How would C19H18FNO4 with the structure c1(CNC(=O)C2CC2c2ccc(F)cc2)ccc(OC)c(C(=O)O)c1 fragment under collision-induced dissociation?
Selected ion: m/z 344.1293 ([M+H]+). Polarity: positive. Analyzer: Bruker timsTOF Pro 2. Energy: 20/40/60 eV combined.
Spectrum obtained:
77.0388 17
105.0338 17
109.0451 4
115.0544 3
133.0287 61
135.0436 8
135.0607 5
145.0450 7
153.0543 2
163.0561 12
164.0643 3
165.0551 100
326.1193 28
Collision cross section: 187.3
